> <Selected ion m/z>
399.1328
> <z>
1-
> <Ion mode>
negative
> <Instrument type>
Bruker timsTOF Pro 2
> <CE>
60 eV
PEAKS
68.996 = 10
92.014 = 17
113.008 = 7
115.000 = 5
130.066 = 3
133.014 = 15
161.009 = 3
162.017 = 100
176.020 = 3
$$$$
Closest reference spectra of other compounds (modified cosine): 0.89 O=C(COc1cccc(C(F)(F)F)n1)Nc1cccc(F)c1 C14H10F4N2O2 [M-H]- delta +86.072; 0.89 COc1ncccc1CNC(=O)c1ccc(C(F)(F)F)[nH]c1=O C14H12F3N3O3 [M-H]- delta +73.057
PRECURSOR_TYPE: [M-H]-
Formula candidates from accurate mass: C22H19F3N2O2 (+0.5 ppm), C11H22ClFN8O5 (+3.8 ppm), C22H25ClN2OS (+6.2 ppm), C18H24O10 (+7.8 ppm), C25H16N6 (-8.9 ppm); 152 CHNOPSFCl formulas within 10 ppm
Which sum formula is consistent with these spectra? C22H19F3N2O2
Write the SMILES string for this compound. Cc1ccc(C(NC(=O)c2ccc(C(F)(F)F)[nH]c2=O)c2ccccc2)cc1C
